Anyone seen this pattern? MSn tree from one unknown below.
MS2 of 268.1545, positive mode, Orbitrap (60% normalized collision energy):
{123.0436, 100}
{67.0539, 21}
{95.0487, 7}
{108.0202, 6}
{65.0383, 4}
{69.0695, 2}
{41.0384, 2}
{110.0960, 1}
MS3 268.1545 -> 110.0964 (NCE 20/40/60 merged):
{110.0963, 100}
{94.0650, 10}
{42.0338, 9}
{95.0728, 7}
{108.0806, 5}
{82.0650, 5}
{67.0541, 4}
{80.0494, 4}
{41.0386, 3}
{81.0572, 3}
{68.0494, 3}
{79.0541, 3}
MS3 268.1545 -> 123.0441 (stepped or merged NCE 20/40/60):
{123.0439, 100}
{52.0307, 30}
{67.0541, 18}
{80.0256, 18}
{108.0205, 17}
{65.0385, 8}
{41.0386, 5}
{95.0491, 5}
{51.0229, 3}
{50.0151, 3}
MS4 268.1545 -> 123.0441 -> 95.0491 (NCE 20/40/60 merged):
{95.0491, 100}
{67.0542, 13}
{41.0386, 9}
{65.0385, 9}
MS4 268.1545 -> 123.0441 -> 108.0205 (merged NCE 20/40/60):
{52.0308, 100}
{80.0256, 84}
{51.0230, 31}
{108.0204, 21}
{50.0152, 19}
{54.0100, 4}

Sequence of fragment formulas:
C14H22NO4+ -(C7H10O4)-> C7H12N+
C14H22NO4+ -(C7H15NO2)-> C7H7O2+ -(CO)-> C6H7O+
C14H22NO4+ -(C7H15NO2)-> C7H7O2+ -(CH3)-> C6H4O2+
1. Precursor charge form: [M+H]+
2. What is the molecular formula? C14H21NO4
3. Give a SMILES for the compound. CCc1occc1C(=O)N(C)CC1(O)CCOCC1
4. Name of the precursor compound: 2-ethyl-N-[(4-hydroxyoxan-4-yl)methyl]-N-methylfuran-3-carboxamide
